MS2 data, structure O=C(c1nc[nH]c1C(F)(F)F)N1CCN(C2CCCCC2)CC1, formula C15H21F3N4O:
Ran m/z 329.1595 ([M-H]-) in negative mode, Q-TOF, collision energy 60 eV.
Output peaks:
| m/z | Height | assignment |
| :-: | :-: | :-: |
| 329.1588 | 6.2 | C15H20F3N4O- |
| 247.0806 | 4.7 |  |
| 245.0652 | 22.7 | C9H8F3N4O- |
| 205.0532 | 15.6 | C9H6FN4O- |
| 204.0393 | 4.7 | C7H5F3N3O- |
| 190.0234 | 11.2 | C6H3F3N3O- |
| 165.0347 | 9.3 |  |
| 162.0046 | 13.7 | C5HF3N2O- |
| 161.0332 | 11.2 |  |
| 151.0184 | 4.7 |  |
| 148.0255 | 55.5 |  |
| 138.0109 | 17.4 | C5HFN3O- |
| 134.0098 | 100.0 | C4HF3N2- |
| 133.0018 | 17.4 | C4F3N2- |
| 128.0191 | 8.8 | C5H2F2N2- |
| 106.9987 | 30.0 |  |
Ion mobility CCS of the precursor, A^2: 180.8
